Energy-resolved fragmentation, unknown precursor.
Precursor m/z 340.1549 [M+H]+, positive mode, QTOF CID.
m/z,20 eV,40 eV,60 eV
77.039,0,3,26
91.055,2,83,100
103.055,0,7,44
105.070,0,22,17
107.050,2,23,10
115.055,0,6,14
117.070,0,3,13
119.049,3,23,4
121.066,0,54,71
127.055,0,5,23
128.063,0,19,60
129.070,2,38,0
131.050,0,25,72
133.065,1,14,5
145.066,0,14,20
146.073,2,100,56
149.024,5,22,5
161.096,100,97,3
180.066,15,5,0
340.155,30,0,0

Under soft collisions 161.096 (C11H13O+) leads; under hard collisions 91.055 (C7H7+) leads.
Assign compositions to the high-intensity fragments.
180.066 C9H10NO3+, 161.096 C11H13O+, 149.024 C8H5O3+, 146.073 C10H10O+, 145.066 C10H9O+, 133.065 C9H9O+, 131.050 C9H7O+, 129.070 C10H9+
Formula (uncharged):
C20H21NO4
Translate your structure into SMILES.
C1C(c2cccc(OC)c2)CC1N(C)C(=O)c1ccc(C(=O)O)cc1
